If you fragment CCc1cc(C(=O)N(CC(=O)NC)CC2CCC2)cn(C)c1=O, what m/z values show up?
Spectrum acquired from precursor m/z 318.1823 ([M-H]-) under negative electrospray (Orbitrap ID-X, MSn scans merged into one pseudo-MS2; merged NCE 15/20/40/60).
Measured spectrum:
- 30-100%: 112.028; 192.090; 261.161
- 5-30%: 135.069; 181.098; 204.139
- 0-5%: 94.030; 97.004; 113.036; 120.046; 318.182
